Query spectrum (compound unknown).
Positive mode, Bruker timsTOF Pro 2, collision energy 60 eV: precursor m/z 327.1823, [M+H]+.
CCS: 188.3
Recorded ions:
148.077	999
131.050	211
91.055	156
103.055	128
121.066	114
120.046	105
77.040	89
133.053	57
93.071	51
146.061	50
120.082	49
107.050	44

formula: C18H22N4O2
smiles: C1CCCC1n1cc(NC(=O)C2NCCOc3ccccc32)cn1
